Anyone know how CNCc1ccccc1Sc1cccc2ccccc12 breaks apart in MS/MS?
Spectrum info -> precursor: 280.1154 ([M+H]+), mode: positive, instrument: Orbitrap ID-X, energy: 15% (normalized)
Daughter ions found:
Mass|Abundance|annotation
216.0936|3|
247.0578|22|C17H11S+
249.0732|100|C17H13S+
280.1159|9|C18H18NS+
